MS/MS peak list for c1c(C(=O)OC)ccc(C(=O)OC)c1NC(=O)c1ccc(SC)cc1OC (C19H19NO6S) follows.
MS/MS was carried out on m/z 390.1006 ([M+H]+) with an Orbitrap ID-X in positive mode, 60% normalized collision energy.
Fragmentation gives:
181.032|100 "C9H9O2S+"
138.013|17 "C7H6OS+"
166.008|9 "C8H6O2S+"
151.021|5 "C8H7OS+"
184.019|4
79.054|4 "C6H7+"
44.979|4 "CHS+"
141.037|3 "C7H9OS+"
